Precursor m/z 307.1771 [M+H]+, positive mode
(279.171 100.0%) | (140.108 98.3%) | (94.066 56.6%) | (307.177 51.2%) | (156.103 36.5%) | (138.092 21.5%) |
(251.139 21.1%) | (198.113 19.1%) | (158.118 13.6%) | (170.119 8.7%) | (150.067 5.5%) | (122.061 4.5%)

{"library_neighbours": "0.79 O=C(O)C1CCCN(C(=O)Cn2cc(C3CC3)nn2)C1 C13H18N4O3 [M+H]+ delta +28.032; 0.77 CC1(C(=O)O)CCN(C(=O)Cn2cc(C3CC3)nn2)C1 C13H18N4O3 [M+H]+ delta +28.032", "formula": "C15H22N4O3", "fragments": "198.113 C10H16NO3+, 156.103 C8H14NO2+, 140.108 C8H14NO+, 138.092 C8H12NO+, 94.066 C6H8N+", "groups": "carboxylic acid, amide, piperidine", "smiles": "O=C(O)CCC1CCCCN1C(=O)Cn1cc(C2CC2)nn1", "instrument": "Bruker timsTOF Pro 2", "collision_energy": "20 eV", "ccs": "174.3"}
